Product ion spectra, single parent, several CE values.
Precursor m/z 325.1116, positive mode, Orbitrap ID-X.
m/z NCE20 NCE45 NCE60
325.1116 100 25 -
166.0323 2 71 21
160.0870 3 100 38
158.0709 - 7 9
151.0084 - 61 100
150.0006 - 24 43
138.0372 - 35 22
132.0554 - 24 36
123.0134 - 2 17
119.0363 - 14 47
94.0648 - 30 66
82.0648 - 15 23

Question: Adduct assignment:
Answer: [M+H]+
Question: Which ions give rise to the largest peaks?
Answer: 166.0323 C8H8NOS+; 160.0870 C9H10N3+; 150.0006 C7H4NOS+; 138.0372 C7H8NS+; 132.0554 C7H6N3+; 123.0134 C6H5NS+; 94.0648 C6H8N+
Question: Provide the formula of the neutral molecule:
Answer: C17H16N4OS
Question: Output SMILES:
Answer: CSc1ccccc1NC(=O)c1ccc2nc(C3CC3)cn2n1
